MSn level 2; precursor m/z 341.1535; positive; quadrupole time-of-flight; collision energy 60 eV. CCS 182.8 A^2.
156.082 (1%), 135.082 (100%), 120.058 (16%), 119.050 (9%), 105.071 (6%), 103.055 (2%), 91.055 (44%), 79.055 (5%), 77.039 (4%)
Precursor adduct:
[M+H]+
Based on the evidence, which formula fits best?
C16H24N2O4S
Signature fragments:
91.055 = benzyl/tropylium; 77.039 = phenyl
Structure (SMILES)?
O=S1(=O)CCNC(CC(=O)N(C)Cc2ccc(OC)c(C)c2)C1
